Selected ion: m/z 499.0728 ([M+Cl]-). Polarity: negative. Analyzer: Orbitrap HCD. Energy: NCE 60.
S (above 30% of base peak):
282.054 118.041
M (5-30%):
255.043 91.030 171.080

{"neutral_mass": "464.1031", "formula": "C22H18Cl2N8", "fragments": "255.043 C13H8ClN4-, 118.041 C6H4N3-, 91.030 C5H3N2-", "class": "Pyrimidines and pyrimidine derivatives", "smiles": "Cc1cnc(-c2cnc(NCCNc3ccc(C#N)cn3)nc2-c2ccc(Cl)cc2Cl)[nH]1"}
